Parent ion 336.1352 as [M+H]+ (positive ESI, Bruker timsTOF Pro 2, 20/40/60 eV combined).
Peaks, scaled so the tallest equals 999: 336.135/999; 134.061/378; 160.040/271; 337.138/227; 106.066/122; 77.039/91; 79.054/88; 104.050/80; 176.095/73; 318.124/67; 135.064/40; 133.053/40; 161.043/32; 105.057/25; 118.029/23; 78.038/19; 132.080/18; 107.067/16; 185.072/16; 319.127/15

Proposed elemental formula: C19H17N3O3
Substructure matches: amide; lactam; benzene ring; pyridine; furan
Proposed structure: Cc1ccc2oc(C(=O)Nc3ccc4c(c3)CCCC(=O)N4)cc2n1
